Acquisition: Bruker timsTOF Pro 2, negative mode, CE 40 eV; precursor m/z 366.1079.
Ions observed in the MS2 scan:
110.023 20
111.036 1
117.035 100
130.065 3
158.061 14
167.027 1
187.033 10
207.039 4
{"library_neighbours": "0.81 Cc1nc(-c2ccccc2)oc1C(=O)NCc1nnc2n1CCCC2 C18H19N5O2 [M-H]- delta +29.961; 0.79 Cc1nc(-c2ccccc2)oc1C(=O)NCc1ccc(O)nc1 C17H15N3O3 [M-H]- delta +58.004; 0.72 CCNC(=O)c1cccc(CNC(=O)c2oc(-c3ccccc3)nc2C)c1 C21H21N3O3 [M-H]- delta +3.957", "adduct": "[M-H]-", "neutral_mass": "367.1144", "formula": "C17H16F3N3O3", "name": "4-methyl-N-[2-oxo-1-(2,2,2-trifluoroethyl)pyrrolidin-3-yl]-2-phenyl-1,3-oxazole-5-carboxamide", "smiles": "Cc1nc(-c2ccccc2)oc1C(=O)NC1CCN(CC(F)(F)F)C1=O"}
